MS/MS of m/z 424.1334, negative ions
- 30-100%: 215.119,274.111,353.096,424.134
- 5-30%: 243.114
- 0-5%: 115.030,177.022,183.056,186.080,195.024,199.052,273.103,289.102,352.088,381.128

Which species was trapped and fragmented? [M-H]-
What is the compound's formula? C22H23N3O4S
Identify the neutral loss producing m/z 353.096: C3H5NO
Degree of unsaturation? 13
Groups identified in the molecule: lactam, sulfone, benzene ring
What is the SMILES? CCN1C(=O)CC(c2nc(-c3ccc(S(C)(=O)=O)cc3)no2)C1c1cccc(C)c1
Instrument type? Bruker timsTOF Pro 2
CE: 20/40/60 eV combined
CCS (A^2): 210.8
